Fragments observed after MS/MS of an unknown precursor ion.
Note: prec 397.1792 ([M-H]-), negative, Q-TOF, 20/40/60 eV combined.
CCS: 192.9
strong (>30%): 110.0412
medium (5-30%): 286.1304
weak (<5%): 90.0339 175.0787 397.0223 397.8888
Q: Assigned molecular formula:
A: C20H23FN6O2
Q: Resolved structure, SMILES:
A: Cc1c(-c2cc(CN3CCC(NC(=O)Nc4ccc(F)cc4)C3)on2)cnn1C
Q: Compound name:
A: 3-(1-{[3-(1,5-dimethyl-1H-pyrazol-4-yl)-1,2-oxazol-5-yl]methyl}pyrrolidin-3-yl)-1-(4-fluorophenyl)urea
